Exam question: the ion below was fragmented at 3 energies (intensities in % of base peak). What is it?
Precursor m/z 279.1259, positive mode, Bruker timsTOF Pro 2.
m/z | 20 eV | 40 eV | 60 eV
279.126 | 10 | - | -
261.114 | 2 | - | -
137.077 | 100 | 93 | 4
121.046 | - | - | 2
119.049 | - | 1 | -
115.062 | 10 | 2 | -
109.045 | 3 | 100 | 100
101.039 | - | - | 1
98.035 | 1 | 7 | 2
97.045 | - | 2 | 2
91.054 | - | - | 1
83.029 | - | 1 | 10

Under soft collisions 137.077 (C9H10F+) leads; under hard collisions 109.045 (C7H6F+) leads.
What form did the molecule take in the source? [M+H]+
Product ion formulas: 137.077 C9H10F+; 109.045 C7H6F+
State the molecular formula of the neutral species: C13H15FN4O2
Structure, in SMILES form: CC(C)(C(=O)NCc1n[nH]c(=O)[nH]1)c1ccc(F)cc1
